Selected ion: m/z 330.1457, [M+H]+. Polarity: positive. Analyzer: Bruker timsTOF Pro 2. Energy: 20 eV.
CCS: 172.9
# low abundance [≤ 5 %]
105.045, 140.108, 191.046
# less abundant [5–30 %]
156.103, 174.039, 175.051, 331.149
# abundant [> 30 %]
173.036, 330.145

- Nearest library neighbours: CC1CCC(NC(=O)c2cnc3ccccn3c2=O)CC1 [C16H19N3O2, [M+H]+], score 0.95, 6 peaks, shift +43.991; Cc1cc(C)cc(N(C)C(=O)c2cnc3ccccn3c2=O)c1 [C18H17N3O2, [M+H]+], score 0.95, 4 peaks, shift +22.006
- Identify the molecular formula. C17H19N3O4
- Proposed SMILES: O=C(O)CCC1CCCN(C(=O)c2cnc3ccccn3c2=O)C1
